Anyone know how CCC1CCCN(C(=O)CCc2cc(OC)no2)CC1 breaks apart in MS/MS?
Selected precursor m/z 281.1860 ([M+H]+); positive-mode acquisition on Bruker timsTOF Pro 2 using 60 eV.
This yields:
strong (>30%): 83.037 [C4H5NO+] 84.044 [C4H6NO+] 94.029 [C5H4NO+] 98.060 [C5H8NO+] 112.040 [C5H6NO2+] 126.055 [C6H8NO2+]
medium (5-30%): 68.013 [C3H2NO+] 111.032 [C5H5NO2+]
CCS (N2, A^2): 168.1
